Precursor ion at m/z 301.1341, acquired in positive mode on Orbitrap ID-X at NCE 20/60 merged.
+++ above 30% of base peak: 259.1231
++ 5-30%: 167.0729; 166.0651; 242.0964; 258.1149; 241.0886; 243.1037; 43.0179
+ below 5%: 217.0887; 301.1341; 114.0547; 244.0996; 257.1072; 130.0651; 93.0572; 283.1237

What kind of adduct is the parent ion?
[M+H]+
State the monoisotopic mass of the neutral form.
300.1263
Which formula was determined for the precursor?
C20H17N2O+
Which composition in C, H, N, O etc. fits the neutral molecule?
C20H16N2O
Classification:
Organoheterocyclic compounds > Indoles and derivatives > Carbazoles
Compound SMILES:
CC(=O)Nc1ccccc1-c1cccc2c1[nH]c1ccccc12
Compound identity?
GeA-69
